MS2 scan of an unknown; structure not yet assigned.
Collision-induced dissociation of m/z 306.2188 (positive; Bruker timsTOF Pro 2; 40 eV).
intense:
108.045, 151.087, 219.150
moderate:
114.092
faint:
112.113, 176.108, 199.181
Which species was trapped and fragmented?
[M+H]+
Q: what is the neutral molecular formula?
C17H27N3O2
Resolved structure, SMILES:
C1COCCN1CCN(C(=O)c1cc[nH]c1C)C1CCCC1
